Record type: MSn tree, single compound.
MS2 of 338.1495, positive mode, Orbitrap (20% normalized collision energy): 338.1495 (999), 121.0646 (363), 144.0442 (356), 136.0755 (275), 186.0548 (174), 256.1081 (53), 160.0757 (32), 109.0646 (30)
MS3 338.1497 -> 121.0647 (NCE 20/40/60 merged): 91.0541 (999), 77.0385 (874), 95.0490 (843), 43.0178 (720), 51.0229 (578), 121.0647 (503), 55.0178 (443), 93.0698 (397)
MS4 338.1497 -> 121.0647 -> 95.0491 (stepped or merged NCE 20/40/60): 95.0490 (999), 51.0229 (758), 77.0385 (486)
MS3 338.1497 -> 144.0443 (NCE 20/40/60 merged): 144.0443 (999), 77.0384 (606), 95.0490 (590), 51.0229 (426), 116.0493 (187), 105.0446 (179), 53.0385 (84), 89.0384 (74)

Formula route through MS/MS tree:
C19H20N3O3+ -(C11H11N3O2)-> C8H9O+ -(C2H2)-> C6H7O+
C19H20N3O3+ -(C10H14N2O2)-> C9H6NO+
1. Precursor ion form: [M+H]+
2. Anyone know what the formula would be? C19H19N3O3
3. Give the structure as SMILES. CCC(=NNC(=O)c1c(-c2ccccc2)noc1C)c1ccc(C)o1
